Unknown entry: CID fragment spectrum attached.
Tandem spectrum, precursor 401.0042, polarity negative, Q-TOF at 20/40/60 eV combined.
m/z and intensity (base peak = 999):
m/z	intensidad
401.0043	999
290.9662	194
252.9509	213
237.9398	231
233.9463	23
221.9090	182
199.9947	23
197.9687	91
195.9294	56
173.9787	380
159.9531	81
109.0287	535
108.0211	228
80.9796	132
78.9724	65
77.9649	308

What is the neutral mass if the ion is [M-H]-? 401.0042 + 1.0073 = 402.0115 Da.
10 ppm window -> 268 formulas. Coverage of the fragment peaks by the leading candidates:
C10H12F2N4O7S2 -0.2 ppm, 100%
C14H13ClFN4O3PS -0.9 ppm, 100%
C15H15ClN2O5S2 +1.0 ppm, 100%
C14H15N2O6PS2 +1.4 ppm, 100%
C11H16FN2O7PS2 -1.4 ppm, 100%
C15H15ClN2O5S2 or C10H12F2N4O7S2? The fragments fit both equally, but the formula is C15H15ClN2O5S2 (+1.0 ppm, RDBE 9).
What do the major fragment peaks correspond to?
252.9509 C6H6ClN2O3S2-, loss of C9H8O2
237.9398 C6H5ClNO3S2-, loss of C9H9NO2
173.9787 C6H5ClNOS-, loss of C9H9NO4S
109.0287 C6H5O2-, loss of C9H9ClN2O3S2
77.9649 NO2S-, loss of C15H14ClNO3S
Portions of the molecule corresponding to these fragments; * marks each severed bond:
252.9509 *N(C)C(=O)c1cc(Cl)sc1S(N)(=O)=O
237.9398 *N(C)C(=O)c1cc(Cl)sc1S(*)(=O)=O
173.9787 *c1sc(Cl)cc1C(=O)N(*)C
109.0287 *Oc1ccccc1O*
Spectrum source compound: CN(CC1COc2ccccc2O1)C(=O)c1cc(Cl)sc1S(N)(=O)=O, C15H15ClN2O5S2.
